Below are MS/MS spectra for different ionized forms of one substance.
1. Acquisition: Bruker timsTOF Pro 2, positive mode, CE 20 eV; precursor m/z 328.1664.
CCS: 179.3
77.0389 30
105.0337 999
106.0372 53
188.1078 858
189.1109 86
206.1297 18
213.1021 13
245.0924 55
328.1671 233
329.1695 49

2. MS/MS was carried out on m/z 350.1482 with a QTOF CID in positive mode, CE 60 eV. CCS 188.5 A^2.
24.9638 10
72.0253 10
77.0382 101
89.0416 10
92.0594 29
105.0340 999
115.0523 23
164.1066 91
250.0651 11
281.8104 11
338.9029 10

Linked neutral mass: 327.1591 from 328.1664 as [M+H]+, 327.1590 from 350.1482 as [M+Na]+
formula	C18H21N3O3
fragments	from the [M+Na]+ precursor, 164.1066 C10H14NO+, 105.0340 C7H5O+, 77.0382 C6H5+
smiles	O=C(c1ccccc1)N1CCCCC1c1nnc(C2CCCO2)o1
